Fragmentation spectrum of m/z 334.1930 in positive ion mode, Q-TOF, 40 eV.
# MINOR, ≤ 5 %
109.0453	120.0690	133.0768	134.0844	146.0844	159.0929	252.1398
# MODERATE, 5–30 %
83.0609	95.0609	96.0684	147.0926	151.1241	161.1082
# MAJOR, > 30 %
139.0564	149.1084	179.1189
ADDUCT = [M+H]+
NEUTRAL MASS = 333.1853
FRAGMENTS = 252.1398 C14H19FNO2+, 139.0564 C8H8FO+, 134.0844 C8H10N2+, 96.0684 C5H8N2+, 95.0609 C5H7N2+, 83.0609 C4H7N2+
FORMULA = C18H24FN3O2
GROUPS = methoxy; secondary amine; benzene ring; imidazole; aryl fluoride
SMILES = COc1cccc(CNC(c2nccn2C)C2CCOCC2)c1F
